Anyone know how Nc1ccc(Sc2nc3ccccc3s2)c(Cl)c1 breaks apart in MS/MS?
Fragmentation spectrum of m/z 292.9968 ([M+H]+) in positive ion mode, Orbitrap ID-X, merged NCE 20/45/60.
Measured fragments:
# high [over 30%]
127.0182 [C6H6ClN+] 292.9977 [C13H10ClN2S2+]
# mid [5 to 30%]
157.9826 [C6H5ClNS+] 165.9781 [C7H4NS2+] 257.0206 [C13H9N2S2+]
# low [up to 5%]
108.0028 [C6H4S+] 122.0058 [C6H4NS+] 166.9860 [C7H5NS2+] 260.0172
